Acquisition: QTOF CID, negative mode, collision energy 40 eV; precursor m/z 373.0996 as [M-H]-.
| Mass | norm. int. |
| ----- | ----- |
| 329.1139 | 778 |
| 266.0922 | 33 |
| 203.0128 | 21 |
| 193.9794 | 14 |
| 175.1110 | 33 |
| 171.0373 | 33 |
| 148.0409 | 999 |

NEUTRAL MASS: 374.1067
FORMULA: C16H23ClN2O4S
FRAGMENTS: 148.0409 C8H6NO2-
SMILES: c1(CN2CCC(NS(=O)(=O)CCC)CC2)cc(C(=O)O)ccc1Cl
NAME: 4-chloro-3-{[4-(propane-1-sulfonamido)piperidin-1-yl]methyl}benzoic acid
